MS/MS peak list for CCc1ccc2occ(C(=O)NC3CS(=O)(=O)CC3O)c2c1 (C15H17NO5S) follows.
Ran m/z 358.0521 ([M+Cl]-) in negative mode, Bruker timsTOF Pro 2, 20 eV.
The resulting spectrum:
Mz: 78.987; int: 0.405; assignment: CH3O2S- | Mz: 242.082; int: 0.401; assignment: C14H12NO3- | Mz: 304.063; int: 0.028; assignment: C15H14NO4S- | Mz: 322.076; int: 1.000; assignment: C15H16NO5S-
Collision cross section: 183.3
